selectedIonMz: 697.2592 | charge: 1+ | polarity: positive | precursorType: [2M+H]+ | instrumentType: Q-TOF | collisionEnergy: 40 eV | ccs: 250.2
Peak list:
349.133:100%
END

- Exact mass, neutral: 348.1256
- Top-ranked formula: C16H20N4O3S
- Precursor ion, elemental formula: C32H41N8O6S2+
